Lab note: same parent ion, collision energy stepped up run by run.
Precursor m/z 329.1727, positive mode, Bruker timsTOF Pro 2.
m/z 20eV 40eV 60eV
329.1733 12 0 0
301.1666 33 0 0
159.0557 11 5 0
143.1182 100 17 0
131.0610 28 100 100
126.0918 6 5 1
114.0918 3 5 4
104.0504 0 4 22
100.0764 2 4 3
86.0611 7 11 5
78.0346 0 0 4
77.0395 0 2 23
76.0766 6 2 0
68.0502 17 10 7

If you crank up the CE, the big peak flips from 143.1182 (C7H15N2O+) to 131.0610 (C8H7N2+).
adduct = [M+H]+
fragments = 143.1182 C7H15N2O+, 131.0610 C8H7N2+, 104.0504 C7H6N+, 86.0611 C4H8NO+, 77.0395 C6H5+, 68.0502 C4H6N+
formula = C16H20N6O2
smiles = n1ncn(-c2ccc(CC(=O)N3CC4OCCN(C)C4C3)cc2)n1
